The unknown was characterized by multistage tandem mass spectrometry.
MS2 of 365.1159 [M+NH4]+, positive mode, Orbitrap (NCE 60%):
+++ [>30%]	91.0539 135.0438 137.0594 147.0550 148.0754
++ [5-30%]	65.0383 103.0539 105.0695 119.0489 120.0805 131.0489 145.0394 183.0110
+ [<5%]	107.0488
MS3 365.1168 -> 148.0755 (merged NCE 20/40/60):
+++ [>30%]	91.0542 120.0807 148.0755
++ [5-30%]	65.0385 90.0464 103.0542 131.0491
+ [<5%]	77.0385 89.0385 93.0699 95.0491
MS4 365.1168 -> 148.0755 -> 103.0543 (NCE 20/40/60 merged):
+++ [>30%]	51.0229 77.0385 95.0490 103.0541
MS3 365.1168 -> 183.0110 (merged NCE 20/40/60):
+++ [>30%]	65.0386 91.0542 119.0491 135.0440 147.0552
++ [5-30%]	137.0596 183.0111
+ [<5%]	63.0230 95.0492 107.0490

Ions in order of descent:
C17H21N2O5S+ -(C8H11NO4S)-> C9H10NO+ -(CH3NO)-> C8H7+
C17H21N2O5S+ -(C9H14N2O2)-> C8H7O3S+
FORMULA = C17H17NO5S
SMILES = O=C(O)c1cccc(CCNS(=O)(=O)c2ccc3c(c2)CCO3)c1
